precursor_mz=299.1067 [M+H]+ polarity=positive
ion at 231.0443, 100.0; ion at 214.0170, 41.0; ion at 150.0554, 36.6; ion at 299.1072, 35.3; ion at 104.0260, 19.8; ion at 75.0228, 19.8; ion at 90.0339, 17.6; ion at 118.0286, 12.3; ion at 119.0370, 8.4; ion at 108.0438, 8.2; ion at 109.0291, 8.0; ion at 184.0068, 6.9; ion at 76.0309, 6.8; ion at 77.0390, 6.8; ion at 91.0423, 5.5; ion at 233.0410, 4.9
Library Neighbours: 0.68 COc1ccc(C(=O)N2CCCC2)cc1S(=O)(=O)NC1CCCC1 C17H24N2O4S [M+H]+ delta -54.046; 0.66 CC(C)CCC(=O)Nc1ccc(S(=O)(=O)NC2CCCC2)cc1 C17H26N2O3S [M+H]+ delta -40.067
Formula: C13H18N2O4S
Precursor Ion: C13H19N2O4S+
Diagnostic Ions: 77.0390 = phenyl
Rdbe: 6
Smiles: CONC(=O)c1cccc(S(=O)(=O)NC2CCCC2)c1
Instrument: Bruker timsTOF Pro 2
Collision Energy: 20/40/60 eV combined
Ccs: 176.0
